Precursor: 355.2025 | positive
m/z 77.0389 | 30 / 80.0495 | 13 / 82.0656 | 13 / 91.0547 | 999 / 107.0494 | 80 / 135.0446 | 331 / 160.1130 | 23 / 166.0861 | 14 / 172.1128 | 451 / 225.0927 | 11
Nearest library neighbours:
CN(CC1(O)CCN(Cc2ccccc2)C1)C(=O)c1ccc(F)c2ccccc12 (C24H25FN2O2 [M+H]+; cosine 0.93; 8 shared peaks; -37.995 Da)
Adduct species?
[M+H]+
Formulas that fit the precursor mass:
C21H26N2O3 (+2.5 ppm), C20H31ClO3 (-2.7 ppm), C11H24F2N8O3 (+3.6 ppm), C16H35ClN2S2 (+6.2 ppm); 43 CHNOPSFCl formulas within 10 ppm
Empirical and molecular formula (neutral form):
C21H26N2O3
Which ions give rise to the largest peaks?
172.1128 C12H14N+; 135.0446 C8H7O2+; 91.0547 C7H7+
Neutral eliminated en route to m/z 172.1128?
C9H13NO3
Anyone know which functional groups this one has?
amide; alcohol; methoxy; tertiary amine; benzene ring; pyrrolidine
Give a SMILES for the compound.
c1ccc(OC)cc1C(=O)N(C)CC1(O)CCN(Cc2ccccc2)C1
MS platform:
Bruker timsTOF Pro 2
Energy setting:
40 eV
CCS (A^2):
184.9
